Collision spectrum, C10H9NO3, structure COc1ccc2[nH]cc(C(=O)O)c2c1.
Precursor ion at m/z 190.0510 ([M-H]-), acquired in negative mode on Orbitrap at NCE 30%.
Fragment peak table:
<masses>131.0373 146.0608 175.0272</masses>
<heights>1.00 0.11 0.20</heights>
